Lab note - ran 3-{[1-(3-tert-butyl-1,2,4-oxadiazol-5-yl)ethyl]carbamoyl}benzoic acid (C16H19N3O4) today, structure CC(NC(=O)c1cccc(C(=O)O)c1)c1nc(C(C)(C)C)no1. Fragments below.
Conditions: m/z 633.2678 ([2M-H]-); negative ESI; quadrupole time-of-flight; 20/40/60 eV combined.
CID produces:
316.131:100.0%
272.140:4.0%
233.056:3.8%
CCS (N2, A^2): 252.5
